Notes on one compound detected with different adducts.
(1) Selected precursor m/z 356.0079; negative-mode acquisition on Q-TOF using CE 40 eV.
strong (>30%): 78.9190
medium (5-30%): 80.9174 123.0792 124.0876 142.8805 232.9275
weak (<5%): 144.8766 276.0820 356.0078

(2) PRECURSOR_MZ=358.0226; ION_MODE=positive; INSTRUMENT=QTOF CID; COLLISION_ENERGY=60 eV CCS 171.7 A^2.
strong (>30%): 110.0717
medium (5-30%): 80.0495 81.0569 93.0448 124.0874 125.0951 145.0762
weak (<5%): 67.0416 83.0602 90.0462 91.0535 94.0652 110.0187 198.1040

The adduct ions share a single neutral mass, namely 357.0152 from 356.0079 as [M-H]-, 357.0153 from 358.0226 as [M+H]+.
FORMULA: C13H16BrN3O2S
FRAGMENTS: from the [M+H]+ precursor, 124.0874 C6H10N3+; 110.0717 C5H8N3+; 94.0652 C6H8N+; 93.0448 C5H5N2+; 80.0495 C5H6N+
SMILES: Cc1cccc(S(=O)(=O)Nc2cc(C(C)C)n[nH]2)c1Br
